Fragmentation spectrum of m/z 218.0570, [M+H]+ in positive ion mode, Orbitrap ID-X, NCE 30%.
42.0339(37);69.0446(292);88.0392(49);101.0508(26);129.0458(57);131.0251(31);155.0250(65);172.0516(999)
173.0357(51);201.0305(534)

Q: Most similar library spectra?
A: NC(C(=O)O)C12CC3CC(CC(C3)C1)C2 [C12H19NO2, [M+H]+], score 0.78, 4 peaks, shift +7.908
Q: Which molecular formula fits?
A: C7H8FN3O4
Q: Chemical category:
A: Carboxylic acids and derivatives / Amino acids, peptides, and analogues
Q: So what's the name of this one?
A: (S)-(-)-5-fluorowillardiine
Q: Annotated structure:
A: NC(Cn1cc(F)c(=O)[nH]c1=O)C(=O)O
